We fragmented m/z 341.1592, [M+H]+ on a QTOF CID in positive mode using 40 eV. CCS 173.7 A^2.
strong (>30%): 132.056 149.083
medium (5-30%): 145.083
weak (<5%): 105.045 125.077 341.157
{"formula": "C16H19F3N4O", "smiles": "O=C(CC1CCC(C(F)(F)F)CC1)NCc1nc2cccnc2[nH]1"}
